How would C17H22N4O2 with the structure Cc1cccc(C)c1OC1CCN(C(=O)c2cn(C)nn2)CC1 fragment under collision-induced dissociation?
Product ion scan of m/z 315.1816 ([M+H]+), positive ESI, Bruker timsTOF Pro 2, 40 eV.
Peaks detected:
- DOMINANT, >30%: 82.066 [C5H8N+] 84.045 [C4H6NO+] 105.070 [C8H9+] 110.036 [C4H4N3O+]
- INTERMEDIATE, 5-30%: 77.040 [C6H5+] 79.055 [C6H7+] 83.061 94.066 [C6H8N+] 96.081 [C6H10N+] 103.055 [C8H7+] 108.082 109.076 125.071 135.081 [C9H11O+] 137.108 149.108
Collision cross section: 176.9
